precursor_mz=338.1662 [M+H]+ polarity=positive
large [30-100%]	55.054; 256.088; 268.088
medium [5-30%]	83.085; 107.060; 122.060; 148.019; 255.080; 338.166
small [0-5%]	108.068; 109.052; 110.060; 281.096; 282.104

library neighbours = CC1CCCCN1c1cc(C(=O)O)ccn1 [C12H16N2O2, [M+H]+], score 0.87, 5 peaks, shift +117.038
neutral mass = 337.1590
formula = C20H20FN3O
smiles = c1(N2CCCCC2C)ccc(NC(=O)c2ccc(C#N)cc2F)cc1
instrument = Orbitrap ID-X
collision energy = 45% (normalized)
